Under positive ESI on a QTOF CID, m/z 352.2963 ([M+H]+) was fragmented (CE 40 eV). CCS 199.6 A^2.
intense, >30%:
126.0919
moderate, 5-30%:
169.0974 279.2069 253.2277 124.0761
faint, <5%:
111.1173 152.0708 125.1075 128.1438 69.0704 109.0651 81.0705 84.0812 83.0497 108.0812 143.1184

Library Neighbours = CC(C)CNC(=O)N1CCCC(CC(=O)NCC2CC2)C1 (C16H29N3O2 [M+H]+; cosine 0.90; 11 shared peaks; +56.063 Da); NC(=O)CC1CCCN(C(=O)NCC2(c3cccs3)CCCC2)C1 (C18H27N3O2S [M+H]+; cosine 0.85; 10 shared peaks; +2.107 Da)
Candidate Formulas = C13H37N9S (-0.7 ppm), C20H37N3O2 (+1.3 ppm), C17H38FN3O3 (-2.0 ppm), C13H34FN9O (+5.7 ppm), C16H33N9 (+8.9 ppm); 8 CHNOPSFCl formulas within 10 ppm
Formula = C20H37N3O2
Fragments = 279.2069 C16H27N2O2+, 253.2277 C15H29N2O+, 169.0974 C8H13N2O2+, 152.0708 C8H10NO2+, 126.0919 C7H12NO+, 125.1075 C7H13N2+, 124.0761 C7H10NO+, 111.1173 C8H15+
Smiles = CC(C)CNC(=O)N1CCCC(CC(=O)NC2CCCCCCC2)C1
